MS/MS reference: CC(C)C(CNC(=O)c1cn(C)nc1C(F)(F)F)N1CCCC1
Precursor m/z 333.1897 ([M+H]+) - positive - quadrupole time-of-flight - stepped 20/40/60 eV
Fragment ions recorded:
strong (>30%): 177.028 333.191
medium (5-30%): 134.035 206.054 262.117
weak (<5%): 154.041 174.048
Collision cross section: 174.1
